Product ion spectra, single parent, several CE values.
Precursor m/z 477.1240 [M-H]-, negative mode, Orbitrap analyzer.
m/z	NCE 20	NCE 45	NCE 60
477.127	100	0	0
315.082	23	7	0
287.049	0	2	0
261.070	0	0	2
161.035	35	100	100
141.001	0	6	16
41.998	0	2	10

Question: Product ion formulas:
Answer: 141.001 C6H5O2S-
Question: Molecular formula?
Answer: C24H22N4O5S
Question: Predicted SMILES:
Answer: c1(NC(=O)CCn2c(=O)[nH]c(=O)c3ccccc32)ccc(C)c(NS(=O)(=O)c2ccccc2)c1
